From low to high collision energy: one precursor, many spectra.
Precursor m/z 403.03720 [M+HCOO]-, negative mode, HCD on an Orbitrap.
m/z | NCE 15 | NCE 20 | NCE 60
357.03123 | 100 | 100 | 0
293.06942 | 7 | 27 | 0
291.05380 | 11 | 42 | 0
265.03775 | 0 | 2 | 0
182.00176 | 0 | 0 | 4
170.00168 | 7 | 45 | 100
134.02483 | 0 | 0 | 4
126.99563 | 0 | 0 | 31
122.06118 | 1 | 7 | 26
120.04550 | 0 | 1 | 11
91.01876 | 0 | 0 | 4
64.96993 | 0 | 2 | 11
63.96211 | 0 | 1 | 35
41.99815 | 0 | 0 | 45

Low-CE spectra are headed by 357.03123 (C14H14ClN2O5S-); high-CE spectra are headed by 170.00168 (C7H5ClNO2-).
Predicted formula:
C14H15ClN2O5S
Which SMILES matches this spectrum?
C(N)(=O)C1CCS(=O)(=O)C12CN(C(=O)c1ccc(Cl)c(O)c1)C2
